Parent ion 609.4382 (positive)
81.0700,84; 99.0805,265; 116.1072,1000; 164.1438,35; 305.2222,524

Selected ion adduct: [2M+H]+. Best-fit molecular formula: C18H28N2O2. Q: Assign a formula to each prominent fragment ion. 305.2222 C18H29N2O2+, 116.1072 C6H14NO+, 99.0805 C6H11O+. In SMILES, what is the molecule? Cc1ccccc1C(C)(C)CNC(=O)NC1CCCOCC1. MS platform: Bruker timsTOF Pro 2. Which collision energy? 40 eV. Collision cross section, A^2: 253.3.
